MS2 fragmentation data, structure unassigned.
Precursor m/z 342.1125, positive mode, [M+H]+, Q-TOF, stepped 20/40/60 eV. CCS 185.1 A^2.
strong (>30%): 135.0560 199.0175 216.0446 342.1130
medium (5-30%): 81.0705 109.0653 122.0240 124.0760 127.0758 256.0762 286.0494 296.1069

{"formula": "C14H19N3O5S", "smiles": "O=C(NC1(C)CC(C)(C)OC1=O)c1ccc(S(=O)(=O)NC)nc1"}
